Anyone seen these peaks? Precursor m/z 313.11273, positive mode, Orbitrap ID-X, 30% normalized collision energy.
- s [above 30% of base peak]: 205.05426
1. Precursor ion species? [M+H]+
2. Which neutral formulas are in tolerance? C13H23ClFO3P (-0.9 ppm), C10H15F3N4O4 (+2.9 ppm), C16H16N4OS (+3.1 ppm), C12H24O5S2 (-3.4 ppm), C8H17F5N4OS (+3.6 ppm); 24 CHNOPSFCl formulas within 5 ppm
3. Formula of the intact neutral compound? C16H16N4OS
4. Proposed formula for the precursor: C16H17N4OS+
5. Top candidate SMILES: COc1ccc(Sc2nccnc2-n2nc(C)cc2C)cc1
